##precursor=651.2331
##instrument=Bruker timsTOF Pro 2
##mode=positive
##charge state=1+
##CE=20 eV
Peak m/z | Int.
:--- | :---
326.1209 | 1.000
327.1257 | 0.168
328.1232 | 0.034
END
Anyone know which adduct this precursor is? [2M+H]+
neutral_monoisotopic_mass: 325.1126
Formula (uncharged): C16H17F2NO4
What's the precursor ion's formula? C32H35F4N2O8+
